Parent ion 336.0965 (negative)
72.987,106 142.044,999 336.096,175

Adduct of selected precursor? [M-H]-. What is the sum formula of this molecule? C14H19N5OS2. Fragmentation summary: 142.044 C5H8N3S-. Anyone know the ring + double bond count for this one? 8. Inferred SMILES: CCCc1nnc(NC(=O)NC(c2ncc(C)s2)C2CC2)s1. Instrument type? Bruker timsTOF Pro 2. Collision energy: stepped 20/40/60 eV. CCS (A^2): 190.0.
